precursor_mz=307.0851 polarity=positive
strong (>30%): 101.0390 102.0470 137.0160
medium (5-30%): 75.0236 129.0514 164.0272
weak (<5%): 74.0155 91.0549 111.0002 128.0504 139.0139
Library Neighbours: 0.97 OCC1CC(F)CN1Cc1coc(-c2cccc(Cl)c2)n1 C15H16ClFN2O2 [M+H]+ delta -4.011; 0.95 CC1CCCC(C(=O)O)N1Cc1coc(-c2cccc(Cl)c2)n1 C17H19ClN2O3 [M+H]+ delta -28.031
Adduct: [M+H]+
Formula: C15H15ClN2O3
Smiles: O=C(O)C1CCCN1Cc1coc(-c2cccc(Cl)c2)n1
Instrument: Bruker timsTOF Pro 2
Collision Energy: 60 eV
Ccs: 172.3
